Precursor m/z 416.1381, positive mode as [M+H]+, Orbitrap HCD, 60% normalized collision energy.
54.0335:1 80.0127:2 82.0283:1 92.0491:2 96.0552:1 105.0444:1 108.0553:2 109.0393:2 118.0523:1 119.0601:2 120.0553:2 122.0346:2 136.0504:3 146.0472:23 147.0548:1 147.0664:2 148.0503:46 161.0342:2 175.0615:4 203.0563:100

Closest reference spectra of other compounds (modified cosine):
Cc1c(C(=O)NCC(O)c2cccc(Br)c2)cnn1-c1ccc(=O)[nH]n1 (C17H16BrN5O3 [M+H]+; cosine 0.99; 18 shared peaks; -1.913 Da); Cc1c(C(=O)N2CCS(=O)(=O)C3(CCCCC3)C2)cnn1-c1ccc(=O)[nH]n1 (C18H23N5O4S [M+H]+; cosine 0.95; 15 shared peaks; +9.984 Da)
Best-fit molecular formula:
C19H21N5O4S
Major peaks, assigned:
203.0563 C9H7N4O2+; 175.0615 C8H7N4O+
In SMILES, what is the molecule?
CCC(CS(=O)(=O)c1ccccc1)NC(=O)c1cnn(-c2ccc(=O)[nH]n2)c1C
